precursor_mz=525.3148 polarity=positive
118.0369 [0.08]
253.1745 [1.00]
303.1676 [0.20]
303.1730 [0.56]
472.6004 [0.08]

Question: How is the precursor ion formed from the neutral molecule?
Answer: [2M+Na]+
Question: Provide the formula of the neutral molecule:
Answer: C13H21N3O2
Question: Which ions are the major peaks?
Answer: 118.0369 C4H5N3Na+
Question: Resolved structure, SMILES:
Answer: CCOC1(C)CN(C(=O)c2ccn(C(C)C)n2)C1
Question: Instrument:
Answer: Bruker timsTOF Pro 2
Question: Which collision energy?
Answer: 20 eV
Question: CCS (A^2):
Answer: 233.7
